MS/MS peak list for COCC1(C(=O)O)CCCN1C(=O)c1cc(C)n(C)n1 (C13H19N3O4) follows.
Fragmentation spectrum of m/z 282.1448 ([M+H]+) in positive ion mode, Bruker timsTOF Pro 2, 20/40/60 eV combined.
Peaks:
strong [>30%]: m/z 123.056
medium [5-30%]: m/z 250.120 236.140 114.092 282.145
weak [<5%]: m/z 82.065 204.114
CCS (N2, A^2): 161.7
